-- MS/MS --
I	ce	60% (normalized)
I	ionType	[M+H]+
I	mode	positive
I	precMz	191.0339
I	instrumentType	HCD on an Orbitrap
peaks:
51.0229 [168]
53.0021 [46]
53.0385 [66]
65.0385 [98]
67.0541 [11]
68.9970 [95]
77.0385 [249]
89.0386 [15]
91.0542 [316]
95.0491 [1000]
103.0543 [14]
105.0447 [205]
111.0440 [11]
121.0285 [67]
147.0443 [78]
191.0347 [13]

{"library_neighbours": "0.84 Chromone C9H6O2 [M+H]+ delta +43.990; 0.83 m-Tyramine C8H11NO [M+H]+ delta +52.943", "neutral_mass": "190.0266", "formula": "C10H6O4", "fragments": "147.0443 C9H7O2+, 77.0385 C6H5+", "neutral_losses": "CO2 (carbon dioxide) to 147.0443", "class": "Organoheterocyclic compounds > Benzopyrans > 1-benzopyrans", "smiles": "O=C(O)c1cc(=O)c2ccccc2o1", "name": "chromocarb"}
